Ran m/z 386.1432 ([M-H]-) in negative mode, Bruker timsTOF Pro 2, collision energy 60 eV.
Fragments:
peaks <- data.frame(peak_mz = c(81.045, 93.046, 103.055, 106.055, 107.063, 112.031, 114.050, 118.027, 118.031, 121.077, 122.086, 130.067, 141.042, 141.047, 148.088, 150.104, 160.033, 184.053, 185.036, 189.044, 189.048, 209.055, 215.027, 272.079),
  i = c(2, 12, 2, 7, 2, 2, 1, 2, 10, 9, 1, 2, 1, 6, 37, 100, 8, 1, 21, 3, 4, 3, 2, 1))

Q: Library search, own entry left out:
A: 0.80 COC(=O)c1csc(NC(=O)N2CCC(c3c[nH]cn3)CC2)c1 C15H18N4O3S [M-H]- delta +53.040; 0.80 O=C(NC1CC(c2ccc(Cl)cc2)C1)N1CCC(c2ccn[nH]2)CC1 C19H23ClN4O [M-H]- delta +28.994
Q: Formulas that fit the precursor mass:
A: C19H19F2N5O2 (-0.5 ppm), C13H25Cl2F2N7 (-3.0 ppm), C16H25F4NO3S (+3.5 ppm), C13H26FN3O7S (+7.6 ppm); 95 CHNOPSFCl formulas within 10 ppm
Q: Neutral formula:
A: C19H19F2N5O2
Q: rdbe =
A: 12
Q: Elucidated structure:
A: n1ccc(C2CCN(C(=O)c3c[nH]nc3-c3cccc(OC(F)F)c3)CC2)[nH]1
